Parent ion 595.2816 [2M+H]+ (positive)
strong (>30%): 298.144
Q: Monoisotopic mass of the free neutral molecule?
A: 297.1365
Q: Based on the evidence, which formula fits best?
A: C18H19NO3
Q: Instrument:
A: Bruker timsTOF Pro 2
Q: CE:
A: 20 eV
Q: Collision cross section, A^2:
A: 225.7
